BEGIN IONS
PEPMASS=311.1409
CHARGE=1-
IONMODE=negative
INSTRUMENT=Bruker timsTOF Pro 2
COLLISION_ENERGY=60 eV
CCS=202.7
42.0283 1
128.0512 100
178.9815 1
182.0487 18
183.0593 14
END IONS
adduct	[M-H]-
neutral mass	312.1474
precursor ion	C18H19N2O3-
fragments	182.0487 C11H6N2O-; 128.0512 C9H6N-
formula	C18H20N2O3
rdbe	10
groups	carboxylic acid; amide; benzene ring; pyridine
smiles	C(=O)(c1cccc2cccnc12)N(CC(=O)O)C1CCCCC1
name	2-[N-cyclohexyl-1-(quinolin-8-yl)formamido]acetic acid
